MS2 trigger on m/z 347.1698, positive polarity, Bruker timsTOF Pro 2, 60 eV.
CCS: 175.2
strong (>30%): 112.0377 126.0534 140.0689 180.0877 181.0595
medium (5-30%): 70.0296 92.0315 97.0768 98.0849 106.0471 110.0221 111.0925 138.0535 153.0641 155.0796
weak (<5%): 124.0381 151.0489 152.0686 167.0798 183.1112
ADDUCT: [M+H]+
NEUTRAL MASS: 346.1617
PRECURSOR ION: C15H22F3N4O2+
FRAGMENTS: 181.0595 C6H8F3N2O+, 180.0877 C7H11F3N2+, 140.0689 C5H9F3N+, 126.0534 C4H7F3N+, 112.0377 C3H5F3N+
FORMULA: C15H21F3N4O2
RDBE: 6
GROUPS: tertiary amine; urea; trifluoromethyl
SMILES: Cc1noc(C2CC2)c1NC(=O)N1CCCN(CC(F)(F)F)CC1
